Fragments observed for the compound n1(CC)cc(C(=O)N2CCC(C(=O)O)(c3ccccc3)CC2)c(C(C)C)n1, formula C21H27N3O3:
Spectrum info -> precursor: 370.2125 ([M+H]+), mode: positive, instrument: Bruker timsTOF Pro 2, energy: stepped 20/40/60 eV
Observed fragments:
| m/z | Rel. Int. | annotation |
| ---: | ---: | ---: |
| 95.0243 | 6 |  |
| 109.0401 | 5 |  |
| 109.0763 | 6 | C6H9N2+ |
| 119.0611 | 5 | C7H7N2+ |
| 123.0558 | 14 | C6H7N2O+ |
| 128.0623 | 5 | C10H8+ |
| 137.0714 | 19 | C7H9N2O+ |
| 137.1080 | 5 | C8H13N2+ |
| 143.0861 | 5 | C11H11+ |
| 160.1125 | 5 | C11H14N+ |
| 165.1029 | 86 | C9H13N2O+ |
| 370.2138 | 100 | C21H28N3O3+ |
CCS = 196.4
